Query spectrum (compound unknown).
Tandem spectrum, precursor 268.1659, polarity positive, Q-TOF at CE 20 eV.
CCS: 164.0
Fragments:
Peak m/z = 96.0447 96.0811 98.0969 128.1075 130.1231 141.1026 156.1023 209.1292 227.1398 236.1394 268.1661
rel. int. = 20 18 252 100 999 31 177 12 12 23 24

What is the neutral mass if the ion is [M+H]+? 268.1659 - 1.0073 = 267.1586 Da.
Note: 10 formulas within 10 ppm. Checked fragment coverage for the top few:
C13H21N3O3 +1.2 ppm, 100%
C8H22ClN7O +4.4 ppm, 84%
C7H22N7O2P +5.1 ppm, 87%
Assigned: C13H21N3O3; ppm error +1.2; rings + double bonds 5.
Breaking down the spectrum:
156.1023 C8H14NO2+, loss of C5H8N2O
141.1026 C7H13N2O+, loss of C6H9NO2
130.1231 C7H16NO+, loss of C6H6N2O2
128.1075 C7H14NO+, loss of C6H8N2O2
98.0969 C6H12N+, loss of C7H10N2O3
Annotation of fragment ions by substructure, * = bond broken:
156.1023 *C(=O)N1CCCCC1COC
130.1231 *N1CCCCC1COC
128.1075 *N1CCCCC1COC
98.0969 *CC1CCCCN1*
Hence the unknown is COCC1CCCCN1C(=O)NCc1cnc(C)o1, corresponding to C13H21N3O3.
